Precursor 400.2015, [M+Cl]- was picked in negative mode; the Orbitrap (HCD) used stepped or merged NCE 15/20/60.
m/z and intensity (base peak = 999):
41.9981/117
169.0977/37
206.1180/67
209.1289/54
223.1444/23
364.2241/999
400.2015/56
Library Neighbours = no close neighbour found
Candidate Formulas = C12H31N9O2S (-0.1 ppm), C19H37ClFNS (+0.5 ppm), C19H31N3O4 (+1.8 ppm), C17H33F2N3OS (+2.4 ppm); 13 CHNOPSFCl formulas within 5 ppm
Formula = C19H31N3O4
Precursor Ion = C19H31ClN3O4-
Neutral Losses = ClH (hydrogen chloride) to 364.2241
Smiles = CC1CC(C)(C)CC2(C1)NC(=O)N(CC(=O)NC(C)(CO)C1CC1)C2=O
